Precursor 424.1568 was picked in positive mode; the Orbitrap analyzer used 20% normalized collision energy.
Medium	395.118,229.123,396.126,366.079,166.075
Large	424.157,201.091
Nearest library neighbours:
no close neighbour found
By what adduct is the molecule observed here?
[M+H]+
Which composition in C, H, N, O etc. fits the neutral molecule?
C24H22FNO5
SMILES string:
CCOc1c2c(c(OCC)c3ccccc13)C(=O)N(c1ccc(CC(=O)O)c(F)c1)C2
